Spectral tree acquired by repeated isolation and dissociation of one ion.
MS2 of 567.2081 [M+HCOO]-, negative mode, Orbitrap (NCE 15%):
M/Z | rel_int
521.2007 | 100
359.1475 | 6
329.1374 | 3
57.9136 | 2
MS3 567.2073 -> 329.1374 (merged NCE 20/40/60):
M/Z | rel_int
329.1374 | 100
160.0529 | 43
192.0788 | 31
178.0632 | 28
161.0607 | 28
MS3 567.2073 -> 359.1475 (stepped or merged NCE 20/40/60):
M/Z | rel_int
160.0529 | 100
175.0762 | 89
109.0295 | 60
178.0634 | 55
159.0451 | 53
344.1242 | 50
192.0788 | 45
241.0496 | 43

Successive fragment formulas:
C27H35O13- -(C8H14O8)-> C19H21O5-
C27H35O13- -(C7H12O7)-> C20H23O6-
{"formula": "C26H34O11", "class": "Lignans, neolignans and related compounds > Lignan glycosides", "np_class": "Shikimates and Phenylpropanoids; Lignans", "smiles": "COc1cc(C2c3cc(O)c(OC)cc3CC(CO)C2COC2OC(CO)C(O)C(O)C2O)ccc1O", "name": "Isolariciresinol 9'-O-glucoside"}
